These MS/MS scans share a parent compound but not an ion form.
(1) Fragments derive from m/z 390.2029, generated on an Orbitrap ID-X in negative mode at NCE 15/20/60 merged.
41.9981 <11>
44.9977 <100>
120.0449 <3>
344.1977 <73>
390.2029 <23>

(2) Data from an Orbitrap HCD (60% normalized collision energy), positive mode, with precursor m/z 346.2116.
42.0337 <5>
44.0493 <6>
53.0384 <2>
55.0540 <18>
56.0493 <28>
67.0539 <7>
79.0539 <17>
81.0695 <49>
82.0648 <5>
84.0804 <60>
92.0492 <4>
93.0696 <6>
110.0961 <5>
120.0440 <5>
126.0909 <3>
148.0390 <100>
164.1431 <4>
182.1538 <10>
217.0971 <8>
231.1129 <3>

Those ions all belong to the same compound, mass 345.2047 from 390.2029 as [M+HCOO]-, 345.2043 from 346.2116 as [M+H]+.
- What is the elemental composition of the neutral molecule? C19H27N3O3
- Fragment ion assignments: from the [M+HCOO]- precursor, 344.1977 C19H26N3O3-, 120.0449 C7H6NO-, 41.9981 CNO-
- Please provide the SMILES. NC(=O)c1cccc(C(=O)NC2CCN(C3CCCCC3O)CC2)c1
